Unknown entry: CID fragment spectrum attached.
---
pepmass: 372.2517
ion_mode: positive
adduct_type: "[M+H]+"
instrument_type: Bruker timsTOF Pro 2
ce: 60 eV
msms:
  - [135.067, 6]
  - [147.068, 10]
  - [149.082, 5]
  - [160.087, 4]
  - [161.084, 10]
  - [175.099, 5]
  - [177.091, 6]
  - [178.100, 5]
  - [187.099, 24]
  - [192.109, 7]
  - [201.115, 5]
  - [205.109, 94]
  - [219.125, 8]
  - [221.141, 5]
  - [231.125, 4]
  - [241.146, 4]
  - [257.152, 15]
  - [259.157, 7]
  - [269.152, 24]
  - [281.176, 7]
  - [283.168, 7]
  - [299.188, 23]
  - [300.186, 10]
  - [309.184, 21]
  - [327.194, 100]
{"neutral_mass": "371.2434", "precursor_ion": "C19H30N7O+", "fragments": "327.194 C17H23N6O+; 269.152 C14H17N6+; 205.109 C10H13N4O+", "neutral_losses": "C2H7N (dimethylamine or ethylamine) to 327.194", "formula": "C19H29N7O", "rdbe": "9", "groups": "alcohol, tertiary amine, aniline nitrogen, piperidine, pyrrolidine, pyrazole, pyrimidine", "smiles": "C(C1CC(O)CN1c1cc(N2CCC(c3cn[nH]c3)CC2)ncn1)N(C)C"}
